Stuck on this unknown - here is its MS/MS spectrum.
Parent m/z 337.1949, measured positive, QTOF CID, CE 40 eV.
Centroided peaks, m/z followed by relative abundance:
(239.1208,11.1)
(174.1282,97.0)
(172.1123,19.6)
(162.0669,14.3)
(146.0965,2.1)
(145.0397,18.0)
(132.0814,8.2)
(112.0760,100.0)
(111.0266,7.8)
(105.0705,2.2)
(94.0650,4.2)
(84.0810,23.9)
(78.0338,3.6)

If [M+H]+ is correct, the neutral compound is 337.1949 - 1.0073 = 336.1876 Da.
Accurate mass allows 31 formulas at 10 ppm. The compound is C18H28N2O2S (+1.4 ppm, 6 rings plus double bonds).
Sub-formulas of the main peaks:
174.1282 C12H16N+, loss of C6H13NO2S
172.1123 C12H14N+, loss of C6H15NO2S
162.0669 C10H10O2+, loss of C8H19N2S
112.0760 C6H10NO+, loss of C12H19NOS
84.0810 C5H10N+, loss of C13H19NO2S; tetrahydropyridinium (piperidine type)
Annotation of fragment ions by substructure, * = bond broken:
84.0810 *C1CCN(*)CC1
So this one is 1-(3,3-dimethylbutanoyl)-N-[2-(thiophen-2-yl)ethyl]piperidine-4-carboxamide, C18H28N2O2S, with SMILES CC(C)(C)CC(=O)N1CCC(C(=O)NCCc2cccs2)CC1.
